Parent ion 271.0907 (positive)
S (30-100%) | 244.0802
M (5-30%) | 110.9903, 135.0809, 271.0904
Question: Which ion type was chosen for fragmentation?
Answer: [M+H]+
Question: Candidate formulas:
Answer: C15H14N2OS (+2.7 ppm), C10H20FO3PS (-7.6 ppm), C16H15O2P (+9.1 ppm); 30 CHNOPSFCl formulas within 10 ppm
Question: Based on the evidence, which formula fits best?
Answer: C15H14N2OS
Question: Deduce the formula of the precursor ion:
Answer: C15H15N2OS+
Question: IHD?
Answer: 10
Question: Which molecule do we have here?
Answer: N-[4-(1-cyano-1-methylethyl)phenyl]thiophene-2-carboxamide
Question: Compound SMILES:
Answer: CC(C)(C#N)c1ccc(NC(=O)c2cccs2)cc1
Question: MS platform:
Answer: Bruker timsTOF Pro 2
Question: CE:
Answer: 20 eV
Question: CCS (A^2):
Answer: 170.6
